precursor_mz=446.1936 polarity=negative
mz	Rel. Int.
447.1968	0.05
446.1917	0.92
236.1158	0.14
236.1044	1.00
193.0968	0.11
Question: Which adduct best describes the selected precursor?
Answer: [M+HCOO]-
Question: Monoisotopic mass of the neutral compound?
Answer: 401.1951
Question: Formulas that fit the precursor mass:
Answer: C21H27N3O5 (+0.8 ppm), C17H33ClFNO6 (-6.6 ppm), C11H31N9O3S2 (-9.3 ppm); 85 CHNOPSFCl formulas within 10 ppm
Question: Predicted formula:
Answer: C21H27N3O5
Question: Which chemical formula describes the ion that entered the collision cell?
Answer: C22H28N3O7-
Question: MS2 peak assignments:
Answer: 236.1044 C11H14N3O3-; 193.0968 C10H13N2O2-
Question: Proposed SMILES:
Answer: COc1ccc(CCNC(=O)NC2CCN(C(=O)c3ccoc3)CC2)cc1OC
Question: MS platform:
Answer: Bruker timsTOF Pro 2
Question: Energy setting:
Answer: 20 eV
Question: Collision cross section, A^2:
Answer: 206.4
